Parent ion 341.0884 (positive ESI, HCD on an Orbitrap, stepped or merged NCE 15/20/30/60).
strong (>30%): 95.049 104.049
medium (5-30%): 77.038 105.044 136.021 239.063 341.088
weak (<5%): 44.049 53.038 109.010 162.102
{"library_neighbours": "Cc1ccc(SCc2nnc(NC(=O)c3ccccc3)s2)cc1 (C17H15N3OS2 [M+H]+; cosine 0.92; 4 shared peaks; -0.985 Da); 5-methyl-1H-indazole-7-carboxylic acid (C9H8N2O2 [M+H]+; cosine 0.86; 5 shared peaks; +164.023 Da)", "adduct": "[M+H]+", "candidate_formulas": "C17H16N4S2 (-1.5 ppm), C16H20O4S2 (+2.4 ppm), C12H19F2N2O3PS (-3.2 ppm); 48 CHNOPSFCl formulas within 5 ppm", "formula": "C17H16N4S2", "diagnostic_ions": "77.038 = phenyl", "rdbe": "12", "groups": "thioether; benzene ring", "name": "4,5-bis(phenylimino)-1,3-dithiolan-2-one dimethylhydrazone", "smiles": "CN(C)N=C1SC(=Nc2ccccc2)C(=Nc2ccccc2)S1"}
